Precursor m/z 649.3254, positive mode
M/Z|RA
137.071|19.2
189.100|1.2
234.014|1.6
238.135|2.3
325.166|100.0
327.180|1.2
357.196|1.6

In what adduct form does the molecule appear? [2M+H]+. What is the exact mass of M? 324.1586. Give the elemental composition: C18H20N4O2. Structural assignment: CC(C)c1[nH]ncc1C(=O)N1CCOC(c2cccc(C#N)c2)C1. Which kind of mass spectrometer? Bruker timsTOF Pro 2. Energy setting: 40 eV. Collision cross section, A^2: 243.7.
